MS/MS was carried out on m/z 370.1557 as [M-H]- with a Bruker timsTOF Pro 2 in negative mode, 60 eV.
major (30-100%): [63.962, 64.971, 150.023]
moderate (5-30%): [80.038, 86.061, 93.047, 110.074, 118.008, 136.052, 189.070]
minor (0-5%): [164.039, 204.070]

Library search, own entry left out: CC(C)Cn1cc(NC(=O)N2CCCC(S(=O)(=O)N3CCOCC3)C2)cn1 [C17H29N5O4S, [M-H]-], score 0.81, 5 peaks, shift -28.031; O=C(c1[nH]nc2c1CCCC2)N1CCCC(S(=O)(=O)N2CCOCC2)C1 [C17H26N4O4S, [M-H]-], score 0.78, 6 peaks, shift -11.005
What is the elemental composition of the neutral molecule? C15H25N5O4S
Molecular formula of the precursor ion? C15H24N5O4S-
Fragmentation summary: 150.023 C4H8NO3S-, 64.971 HO2S-, 63.962 O2S-
Assigned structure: O=C(NCCc1cn[nH]c1)N1CCCC(S(=O)(=O)N2CCOCC2)C1
